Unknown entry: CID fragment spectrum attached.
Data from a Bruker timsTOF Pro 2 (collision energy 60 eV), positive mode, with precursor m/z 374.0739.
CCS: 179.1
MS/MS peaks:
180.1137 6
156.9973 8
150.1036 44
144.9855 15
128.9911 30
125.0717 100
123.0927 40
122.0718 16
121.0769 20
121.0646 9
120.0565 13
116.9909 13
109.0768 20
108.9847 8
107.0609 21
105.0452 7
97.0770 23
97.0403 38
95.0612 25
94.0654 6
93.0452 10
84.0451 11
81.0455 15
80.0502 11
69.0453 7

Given [M+H]+, one obtains M = 374.0739 - 1.0073 = 373.0666 Da.
153 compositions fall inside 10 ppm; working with C15H17ClFN3O3S (+0.8 ppm; RDBE 8).
With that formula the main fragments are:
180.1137 C9H14N3O+, loss of C6H4ClFO2S
122.0718 C6H8N3+, loss of C9H10ClFO3S
107.0609 C6H7N2+, loss of C9H11ClFNO3S
105.0452 C6H5N2+, loss of C9H13ClFNO3S
97.0770 C5H9N2+, loss of C10H9ClFNO3S
94.0654 C6H8N+, loss of C9H10ClFN2O3S
93.0452 C5H5N2+, loss of C10H13ClFNO3S
84.0451 C4H6NO+, loss of C11H12ClFN2O2S
69.0453 C3H5N2+, loss of C12H13ClFNO3S
Substructures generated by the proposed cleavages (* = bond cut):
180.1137 *N1CCOC(c2cnn(CC)c2)C1
107.0609 *C(*)c1cnn(CC)c1
105.0452 *C(*)c1cnn(CC)c1
97.0770 *c1cnn(CC)c1
So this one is 4-(2-chloro-6-fluorobenzenesulfonyl)-2-(1-ethyl-1H-pyrazol-4-yl)morpholine, C15H17ClFN3O3S, with SMILES CCn1cc(C2CN(S(=O)(=O)c3c(F)cccc3Cl)CCO2)cn1.
